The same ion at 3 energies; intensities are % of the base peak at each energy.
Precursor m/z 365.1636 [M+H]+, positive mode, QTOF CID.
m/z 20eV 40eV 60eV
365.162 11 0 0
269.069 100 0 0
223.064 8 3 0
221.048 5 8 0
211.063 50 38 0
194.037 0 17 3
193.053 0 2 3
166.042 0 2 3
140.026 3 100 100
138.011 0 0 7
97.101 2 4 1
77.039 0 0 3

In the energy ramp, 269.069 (C12H14ClN2O3+) starts as the base peak and 140.026 (C7H7ClN+) ends as it.
{"formula": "C19H25ClN2O3", "smiles": "CC1CCC(OCC(=O)NC2CCN(c3ccccc3Cl)C2=O)CC1"}
